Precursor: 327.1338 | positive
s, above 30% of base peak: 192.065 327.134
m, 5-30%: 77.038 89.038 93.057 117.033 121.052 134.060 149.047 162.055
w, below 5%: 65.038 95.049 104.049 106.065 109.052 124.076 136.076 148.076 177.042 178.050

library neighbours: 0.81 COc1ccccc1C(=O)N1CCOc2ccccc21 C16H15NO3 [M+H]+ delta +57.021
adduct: [M+H]+
formula: C18H18N2O4
precursor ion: C18H19N2O4+
diagnostic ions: 77.038 = phenyl
rdbe: 11
groups: amide, ketone, methoxy, benzene ring, pyridine
smiles: C1CCc2c(C(=O)Nc3ccc(C(C)=O)cc3)c(OC)cc(=O)n21
name: N-(4-acetylphenyl)-7-methoxy-5-oxo-1,2,3,5-tetrahydroindolizine-8-carboxamide
instrument: Orbitrap ID-X, MSn scans merged into one pseudo-MS2
collision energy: stepped or merged NCE 20/40/45/60
